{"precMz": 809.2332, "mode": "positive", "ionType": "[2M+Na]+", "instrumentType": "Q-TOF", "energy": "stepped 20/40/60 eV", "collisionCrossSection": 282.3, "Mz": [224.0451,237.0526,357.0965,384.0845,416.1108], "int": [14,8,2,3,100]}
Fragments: 416.1108 C22H19NNaO6+; 237.0526 C13H10NaO3+
Formula: C22H19NO6
Smiles: COC(=O)c1ccc2ccccc2c1OCC(=O)Nc1ccc2c(c1)OCCO2
